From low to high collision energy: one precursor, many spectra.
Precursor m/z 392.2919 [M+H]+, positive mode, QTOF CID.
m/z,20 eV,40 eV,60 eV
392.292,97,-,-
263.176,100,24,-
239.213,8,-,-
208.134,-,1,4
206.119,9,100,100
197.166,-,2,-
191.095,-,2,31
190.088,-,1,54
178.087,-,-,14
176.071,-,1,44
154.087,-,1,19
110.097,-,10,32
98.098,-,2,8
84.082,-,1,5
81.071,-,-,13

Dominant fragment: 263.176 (C15H23N2O2+) at low energy, 206.119 (C12H16NO2+) at high energy.
{"fragments": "263.176 C15H23N2O2+, 206.119 C12H16NO2+, 191.095 C11H13NO2+, 190.088 C11H12NO2+, 178.087 C10H12NO2+, 176.071 C10H10NO2+, 154.087 C8H12NO2+, 110.097 C7H12N+", "formula": "C22H37N3O3", "smiles": "CC(C)N(C(=O)C(C)N1CCC(Nc2cc(OC)cc(OC)c2)CC1)C(C)C"}
